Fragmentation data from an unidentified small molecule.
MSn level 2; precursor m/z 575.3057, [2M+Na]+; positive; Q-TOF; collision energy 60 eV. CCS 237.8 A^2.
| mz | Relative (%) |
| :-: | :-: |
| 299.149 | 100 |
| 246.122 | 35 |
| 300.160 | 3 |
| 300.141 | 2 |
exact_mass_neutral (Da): 276.1586. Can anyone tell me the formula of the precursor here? C28H40N8NaO4+. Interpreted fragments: 299.149 C14H20N4NaO2+, 246.122 C11H17N3NaO2+. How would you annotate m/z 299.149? C14H20N4NaO2+. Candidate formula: C14H20N4O2. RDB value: 7. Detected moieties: amide, nitrile, pyrazole. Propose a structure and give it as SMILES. Cc1cc(NC(=O)C2CCCOC2C)nn1CCC#N.
